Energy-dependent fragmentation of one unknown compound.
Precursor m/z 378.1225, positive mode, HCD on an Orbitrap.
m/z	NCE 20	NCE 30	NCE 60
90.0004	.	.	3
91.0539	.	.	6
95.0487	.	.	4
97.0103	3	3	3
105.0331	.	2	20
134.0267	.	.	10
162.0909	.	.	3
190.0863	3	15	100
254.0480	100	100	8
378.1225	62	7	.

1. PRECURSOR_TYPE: [M+H]+
2. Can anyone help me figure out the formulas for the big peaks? 254.0480 C11H12NO4S+, 134.0267 C4H8NO2S+, 105.0331 C7H5O+
3. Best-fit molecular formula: C16H19N5O4S
4. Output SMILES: O=C(c1ccc(S(=O)(=O)N2CCOCC2)cc1)N1CC(n2nccn2)C1
